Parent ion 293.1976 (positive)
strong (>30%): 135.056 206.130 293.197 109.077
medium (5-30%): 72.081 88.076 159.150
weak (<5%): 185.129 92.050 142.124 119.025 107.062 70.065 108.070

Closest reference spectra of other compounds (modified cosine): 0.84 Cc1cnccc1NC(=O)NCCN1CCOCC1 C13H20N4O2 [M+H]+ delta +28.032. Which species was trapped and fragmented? [M+H]+. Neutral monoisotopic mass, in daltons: 292.1899. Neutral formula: C15H24N4O2. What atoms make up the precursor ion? C15H25N4O2+. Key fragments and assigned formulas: 206.130 C11H16N3O+, 135.056 C7H7N2O+, 109.077 C6H9N2+, 88.076 C4H10NO+, 72.081 C4H10N+. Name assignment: 1-[2-methyl-2-(morpholin-4-yl)propyl]-3-(2-methylpyridin-4-yl)urea. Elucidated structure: C(=O)(NCC(C)(C)N1CCOCC1)Nc1ccnc(C)c1. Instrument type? Bruker timsTOF Pro 2. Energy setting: 20/40/60 eV combined. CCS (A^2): 172.6.
